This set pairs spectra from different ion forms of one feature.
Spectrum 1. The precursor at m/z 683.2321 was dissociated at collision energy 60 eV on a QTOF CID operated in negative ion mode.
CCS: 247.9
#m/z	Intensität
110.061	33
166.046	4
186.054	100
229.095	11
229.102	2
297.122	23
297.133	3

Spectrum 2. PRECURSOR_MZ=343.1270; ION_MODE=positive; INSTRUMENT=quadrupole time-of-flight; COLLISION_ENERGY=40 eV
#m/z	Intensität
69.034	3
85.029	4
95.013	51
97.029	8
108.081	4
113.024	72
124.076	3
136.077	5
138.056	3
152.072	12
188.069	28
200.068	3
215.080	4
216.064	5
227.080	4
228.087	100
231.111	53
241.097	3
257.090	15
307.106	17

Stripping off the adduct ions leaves 342.1197 from 683.2321 as [2M-H]-; 342.1197 from 343.1270 as [M+H]+.
1. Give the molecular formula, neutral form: C16H17F3N2O3
2. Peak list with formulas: from the [M+H]+ precursor, 307.106 C16H14F3N2O+, 257.090 C12H12F3N2O+, 231.111 C11H14F3N2+, 188.069 C9H9F3N+, 113.024 C5H5O3+
3. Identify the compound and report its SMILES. O=C(O)C1(C(=O)N2CCN(c3ccc(C(F)(F)F)cc3)CC2)CC1
4. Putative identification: 1-{4-[4-(trifluoromethyl)phenyl]piperazine-1-carbonyl}cyclopropane-1-carboxylic acid
